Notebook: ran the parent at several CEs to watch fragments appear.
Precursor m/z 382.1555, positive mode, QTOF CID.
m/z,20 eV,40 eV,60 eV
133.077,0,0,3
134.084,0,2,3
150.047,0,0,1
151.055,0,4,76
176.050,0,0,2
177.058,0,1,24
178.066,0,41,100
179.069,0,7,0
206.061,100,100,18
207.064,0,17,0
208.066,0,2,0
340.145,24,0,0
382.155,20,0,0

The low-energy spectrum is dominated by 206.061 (C14H8NO+), the high-energy spectrum by 178.066 (C13H8N+).
Q: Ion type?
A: [M+H]+
Q: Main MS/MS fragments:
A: 340.145 C22H18N3O+, 206.061 C14H8NO+, 178.066 C13H8N+, 177.058 C13H7N+, 151.055 C12H7+
Q: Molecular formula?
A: C24H19N3O2
Q: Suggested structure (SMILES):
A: CC(=O)N1CCc2cc(NC(=O)c3ccccc3-c3ccccc3C#N)ccc21
Q: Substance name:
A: N-(1-acetyl-2,3-dihydro-1H-indol-5-yl)-2'-cyano-[1,1'-biphenyl]-2-carboxamide
